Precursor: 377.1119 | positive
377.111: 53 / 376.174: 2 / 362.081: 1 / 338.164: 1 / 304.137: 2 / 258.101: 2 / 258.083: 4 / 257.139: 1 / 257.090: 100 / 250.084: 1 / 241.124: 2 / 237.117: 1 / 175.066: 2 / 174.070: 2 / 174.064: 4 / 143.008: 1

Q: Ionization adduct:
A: [M+Na]+
Q: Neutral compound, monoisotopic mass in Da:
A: 354.1216
Q: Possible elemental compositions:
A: C17H23O6P (-1.5 ppm), C18H23ClO5 (-2.0 ppm), C19H18N2O5 (+3.1 ppm), C9H16F6N6O2 (-3.4 ppm); 89 CHNOPSFCl formulas within 10 ppm
Q: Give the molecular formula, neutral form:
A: C19H18N2O5
Q: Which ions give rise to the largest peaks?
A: 257.090 C12H14N2NaO3+
Q: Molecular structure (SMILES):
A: O=C(Nc1ccc2c(c1)OCO2)C1CCCN1C(=O)c1ccccc1O
Q: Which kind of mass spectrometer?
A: Bruker timsTOF Pro 2
Q: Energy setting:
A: 20 eV
Q: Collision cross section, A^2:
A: 189.4
